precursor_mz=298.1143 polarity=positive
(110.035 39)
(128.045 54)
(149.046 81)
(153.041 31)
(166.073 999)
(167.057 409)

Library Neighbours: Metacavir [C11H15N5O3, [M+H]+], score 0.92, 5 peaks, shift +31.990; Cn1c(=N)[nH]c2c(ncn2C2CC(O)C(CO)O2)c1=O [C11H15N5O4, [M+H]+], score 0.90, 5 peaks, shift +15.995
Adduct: [M+H]+
Formula: C11H15N5O5
Precursor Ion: C11H16N5O5+
Class: Nucleosides, nucleotides, and analogues / Purine nucleosides
Np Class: Carbohydrates > Nucleosides
Smiles: CNc1nc(=O)c2ncn(C3OC(CO)C(O)C3O)c2[nH]1
Name: N2-methyl-guanosine
Reported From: Lactobacillus acidophilus
Instrument: Orbitrap ID-X
Collision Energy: stepped or merged NCE 15/20/60
